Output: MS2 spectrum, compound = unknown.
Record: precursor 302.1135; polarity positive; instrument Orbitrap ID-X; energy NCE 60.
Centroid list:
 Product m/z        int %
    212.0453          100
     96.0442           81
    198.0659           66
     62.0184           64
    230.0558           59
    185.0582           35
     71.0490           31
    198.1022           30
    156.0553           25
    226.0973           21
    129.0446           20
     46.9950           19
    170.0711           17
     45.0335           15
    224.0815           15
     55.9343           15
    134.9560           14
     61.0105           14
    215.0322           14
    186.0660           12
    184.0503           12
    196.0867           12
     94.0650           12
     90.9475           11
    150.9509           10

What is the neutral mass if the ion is [M+H]+? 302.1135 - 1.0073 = 301.1062 Da.
Only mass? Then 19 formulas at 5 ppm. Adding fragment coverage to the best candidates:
C15H15N3O4 -0.1 ppm, 80%
C9H16N7O3P +3.3 ppm, 76%
C10H15F4N3O3 +4.2 ppm, 68%
Fragment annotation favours C15H15N3O4, with a -0.1 ppm error and RDBE of 10.
So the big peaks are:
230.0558 C11H8N3O3+, loss of C4H8O
226.0973 C13H12N3O+, loss of C2H4O3
212.0453 C11H6N3O2+, loss of C4H10O2
198.1022 C12H12N3+, loss of C3H4O4
198.0659 C11H8N3O+, loss of C4H8O3
185.0582 C10H7N3O+, loss of C5H9O3
170.0711 C10H8N3+, loss of C5H8O4
156.0553 C9H6N3+, loss of C6H10O4
71.0490 C4H7O+, loss of C11H9N3O3
Substructure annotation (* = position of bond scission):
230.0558 *n1c(C(=O)O)cc2c(=O)n3ccccc3nc21
226.0973 *CCCn1c(*)cc2c(=O)n3ccccc3nc21
212.0453 *C(=O)c1cc2c(=O)n3ccccc3nc2n1*
198.0659 *Cn1c(*)cc2c(=O)n3ccccc3nc21
In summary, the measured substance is COCCCn1c(C(=O)O)cc2c(=O)n3ccccc3nc21, of composition C15H15N3O4.
